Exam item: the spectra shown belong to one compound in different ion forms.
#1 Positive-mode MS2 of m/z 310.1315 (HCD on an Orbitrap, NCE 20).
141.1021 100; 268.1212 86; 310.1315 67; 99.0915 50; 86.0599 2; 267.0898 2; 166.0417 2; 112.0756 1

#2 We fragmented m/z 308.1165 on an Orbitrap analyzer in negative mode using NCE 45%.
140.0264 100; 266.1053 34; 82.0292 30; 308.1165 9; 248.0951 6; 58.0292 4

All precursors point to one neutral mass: 309.1242 from 310.1315 as [M+H]+; 309.1238 from 308.1165 as [M-H]-.
FORMULA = C15H20ClN3O2
FRAGMENTS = from the [M+H]+ precursor, 268.1212 C13H19ClN3O+, 141.1021 C7H13N2O+, 99.0915 C5H11N2+
SMILES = CC(=O)N1CCN(CC(=O)Nc2cc(Cl)ccc2C)CC1
